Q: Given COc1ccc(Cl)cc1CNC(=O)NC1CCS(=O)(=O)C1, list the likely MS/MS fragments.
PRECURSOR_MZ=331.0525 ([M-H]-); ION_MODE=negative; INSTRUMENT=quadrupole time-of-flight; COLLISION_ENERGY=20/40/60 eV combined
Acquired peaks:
(63.963, 24) <O2S->
(78.986, 100) <CH3O2S->
(181.014, 7)
(181.018, 16) <C8H6ClN2O->
(181.034, 4)
(196.018, 9) <C9H7ClNO2->
(213.043, 81) <C9H10ClN2O2->
(331.054, 18) <C13H16ClN2O4S->
